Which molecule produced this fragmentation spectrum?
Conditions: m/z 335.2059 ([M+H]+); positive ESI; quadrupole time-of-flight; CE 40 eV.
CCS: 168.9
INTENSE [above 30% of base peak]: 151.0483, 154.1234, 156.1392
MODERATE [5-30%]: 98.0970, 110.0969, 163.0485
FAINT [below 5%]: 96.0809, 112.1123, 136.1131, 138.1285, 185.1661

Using [M+H]+, the arithmetic 335.2059 - 1.0073 gives 334.1986 Da for M.
Mass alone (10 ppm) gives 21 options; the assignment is C15H25F3N4O, error +1.7 ppm, RDBE 4.
Candidate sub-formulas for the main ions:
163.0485 C6H6F3N2+, loss of C9H20N2O
156.1392 C9H18NO+, loss of C6H8F3N3
154.1234 C9H16NO+, loss of C6H10F3N3
151.0483 C5H6F3N2+, loss of C10H20N2O
110.0969 C7H12N+, loss of C8H14F3N3O
98.0970 C6H12N+, loss of C9H14F3N3O
96.0809 C6H10N+, loss of C9H16F3N3O
Product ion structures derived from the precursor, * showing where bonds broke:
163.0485 *Cc1nccn1CC(F)(F)F
156.1392 *CC1CCN(CC(C)O)CC1
154.1234 *CC1CCN(CC(C)O)CC1
151.0483 *c1nccn1CC(F)(F)F
Identity: 1-{4-[({[1-(2,2,2-trifluoroethyl)-1H-imidazol-2-yl]methyl}amino)methyl]piperidin-1-yl}propan-2-ol, C15H25F3N4O, structure CC(O)CN1CCC(CNCc2nccn2CC(F)(F)F)CC1.
